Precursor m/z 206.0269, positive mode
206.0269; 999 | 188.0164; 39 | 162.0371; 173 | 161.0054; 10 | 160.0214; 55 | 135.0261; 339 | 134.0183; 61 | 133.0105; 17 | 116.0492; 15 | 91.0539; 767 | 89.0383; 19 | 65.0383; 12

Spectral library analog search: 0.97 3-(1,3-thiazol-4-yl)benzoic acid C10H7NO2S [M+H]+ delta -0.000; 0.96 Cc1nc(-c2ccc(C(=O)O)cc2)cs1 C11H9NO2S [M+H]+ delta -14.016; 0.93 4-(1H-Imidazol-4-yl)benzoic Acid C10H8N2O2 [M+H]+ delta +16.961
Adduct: [M+H]+
Formulas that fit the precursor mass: C10H7NO2S (-0.6 ppm), C8HF2N5 (-1.8 ppm), C5H8ClN5S (+3.6 ppm), C7H5F2NO4 (+4.7 ppm); 5 CHNOPSFCl formulas within 5 ppm
What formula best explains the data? C10H7NO2S
So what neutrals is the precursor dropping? H2O (water) to 188.0164, CO2 (carbon dioxide) to 162.0371, CH2O2 (formic acid (or H2O + CO)) to 160.0214
Structure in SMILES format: O=C(O)c1ccc(-c2cscn2)cc1
MS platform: Orbitrap ID-X
CE: NCE 20/45/60 merged
